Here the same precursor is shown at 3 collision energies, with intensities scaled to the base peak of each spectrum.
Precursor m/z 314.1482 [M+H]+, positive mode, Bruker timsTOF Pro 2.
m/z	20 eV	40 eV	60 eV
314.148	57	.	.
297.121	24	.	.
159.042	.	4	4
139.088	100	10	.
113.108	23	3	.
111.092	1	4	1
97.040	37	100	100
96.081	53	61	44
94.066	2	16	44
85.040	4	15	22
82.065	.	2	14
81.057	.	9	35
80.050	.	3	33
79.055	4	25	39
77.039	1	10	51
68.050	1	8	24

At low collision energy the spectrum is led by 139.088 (C7H11N2O+); at high energy, 97.040 (C4H5N2O+) takes over.
Formula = C15H18F3N3O
Name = rac-(1R,5S)-1-amino-N-[2-(3,4,5-trifluorophenyl)ethyl]-3-azabicyclo[3.2.0]heptane-3-carboxamide
Smiles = NC12CCC1CN(C(=O)NCCc1cc(F)c(F)c(F)c1)C2
